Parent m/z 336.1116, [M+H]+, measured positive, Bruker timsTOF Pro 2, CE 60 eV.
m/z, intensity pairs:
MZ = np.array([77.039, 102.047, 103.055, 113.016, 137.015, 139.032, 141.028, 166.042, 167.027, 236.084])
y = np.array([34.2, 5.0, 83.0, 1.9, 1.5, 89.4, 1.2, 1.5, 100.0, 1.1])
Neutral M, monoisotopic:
335.1037
Precursor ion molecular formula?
C16H19ClN3O3+
Which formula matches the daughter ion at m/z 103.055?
C8H7+
What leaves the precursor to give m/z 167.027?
C7H11N3O2
Do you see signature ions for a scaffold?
77.039 = phenyl
Give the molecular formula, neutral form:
C16H18ClN3O3
Can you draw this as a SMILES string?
Cc1cc(Cl)c(C(=O)NC2COCC2Oc2cn[nH]c2)cc1C
